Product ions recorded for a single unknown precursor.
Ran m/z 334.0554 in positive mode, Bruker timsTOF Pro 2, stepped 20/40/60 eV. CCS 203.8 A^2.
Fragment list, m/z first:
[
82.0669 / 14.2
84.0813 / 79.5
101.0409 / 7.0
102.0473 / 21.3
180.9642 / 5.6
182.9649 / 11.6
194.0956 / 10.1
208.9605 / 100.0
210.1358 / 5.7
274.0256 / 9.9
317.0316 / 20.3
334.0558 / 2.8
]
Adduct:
[M+H]+
Proposed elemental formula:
C15H16BrN3O
Top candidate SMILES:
NC1(c2noc(C=Cc3cccc(Br)c3)n2)CCCC1
